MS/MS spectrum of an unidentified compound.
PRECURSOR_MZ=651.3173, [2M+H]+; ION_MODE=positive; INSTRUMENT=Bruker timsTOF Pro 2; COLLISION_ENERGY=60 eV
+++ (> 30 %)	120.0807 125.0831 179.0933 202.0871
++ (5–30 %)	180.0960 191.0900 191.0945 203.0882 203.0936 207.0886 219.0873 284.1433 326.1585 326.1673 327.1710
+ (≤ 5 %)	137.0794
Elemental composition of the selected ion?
C34H39N10O4+
Can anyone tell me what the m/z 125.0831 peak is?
C5H9N4+
Neutral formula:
C17H19N5O2
Detected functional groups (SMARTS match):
amide; lactam; benzene ring
Best-matching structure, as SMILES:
Cc1cccc(N2CC(C(=O)N3CCCn4ncnc43)CC2=O)c1
